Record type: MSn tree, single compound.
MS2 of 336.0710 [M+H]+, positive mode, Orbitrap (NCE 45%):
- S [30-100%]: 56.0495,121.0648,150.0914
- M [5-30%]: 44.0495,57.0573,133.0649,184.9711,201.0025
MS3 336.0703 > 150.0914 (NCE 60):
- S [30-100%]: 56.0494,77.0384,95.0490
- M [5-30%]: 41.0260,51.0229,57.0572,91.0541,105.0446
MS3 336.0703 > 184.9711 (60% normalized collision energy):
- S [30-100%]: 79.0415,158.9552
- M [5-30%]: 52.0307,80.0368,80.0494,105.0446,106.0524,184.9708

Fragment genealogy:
C15H19BrN3O+ -(C6H7BrN2)-> C9H12NO+
C15H19BrN3O+ -(C9H13NO)-> C6H6BrN2+
- What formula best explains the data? C15H18BrN3O
- SMILES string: Brc1cnn(CC2CN(CCOc3ccccc3)C2)c1
